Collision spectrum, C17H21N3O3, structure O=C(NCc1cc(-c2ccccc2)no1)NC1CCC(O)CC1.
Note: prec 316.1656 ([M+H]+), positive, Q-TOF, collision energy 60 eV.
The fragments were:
|m/z|INTENSITY|
|---:|---:|
|77.0387|100|
|79.0549|13|
|81.0696|12|
|91.0550|14|
|92.0490|3|
|103.0540|19|
|104.0493|30|
|116.0612|2|
|118.0650|32|
|130.0648|32|
|144.0443|5|
|146.0598|7|
|158.0618|7|
|173.0679|2|
|183.0554|3|
CCS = 182.8
